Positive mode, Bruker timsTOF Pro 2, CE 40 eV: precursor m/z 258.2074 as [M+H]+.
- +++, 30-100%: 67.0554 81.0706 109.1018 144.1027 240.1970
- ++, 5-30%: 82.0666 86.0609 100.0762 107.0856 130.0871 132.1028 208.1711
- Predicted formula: C14H27NO3
- Identify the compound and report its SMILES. COC1CC(CO)N(CC2(O)CCC(C)CC2)C1
